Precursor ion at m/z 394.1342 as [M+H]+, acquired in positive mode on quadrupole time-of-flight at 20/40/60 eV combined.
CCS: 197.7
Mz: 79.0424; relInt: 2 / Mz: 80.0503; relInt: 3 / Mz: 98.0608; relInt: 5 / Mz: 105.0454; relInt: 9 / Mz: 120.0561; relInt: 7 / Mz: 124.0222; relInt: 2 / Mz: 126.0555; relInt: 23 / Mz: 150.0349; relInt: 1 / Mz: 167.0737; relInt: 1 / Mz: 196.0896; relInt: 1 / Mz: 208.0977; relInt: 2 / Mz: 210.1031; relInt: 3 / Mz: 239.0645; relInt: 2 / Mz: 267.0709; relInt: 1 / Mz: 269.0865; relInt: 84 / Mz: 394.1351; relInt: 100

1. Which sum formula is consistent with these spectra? C20H19N5O2S
2. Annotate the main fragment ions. 269.0865 C14H13N4S+, 126.0555 C6H8NO2+, 98.0608 C5H8NO+
3. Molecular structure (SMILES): Cc1ccc(-n2c(SCCN3C(=O)CCC3=O)nnc2-c2ccncc2)cc1
